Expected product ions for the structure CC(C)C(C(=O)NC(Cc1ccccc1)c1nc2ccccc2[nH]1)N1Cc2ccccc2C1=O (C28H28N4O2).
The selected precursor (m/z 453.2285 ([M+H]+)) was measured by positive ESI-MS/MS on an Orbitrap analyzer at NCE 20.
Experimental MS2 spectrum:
strong (>30%): 188.107 [C12H14NO+] 216.102 [C13H14NO2+] 453.229 [C28H29N4O2+]
medium (5-30%): 215.118 [C13H15N2O+] 221.108 [C15H13N2+]
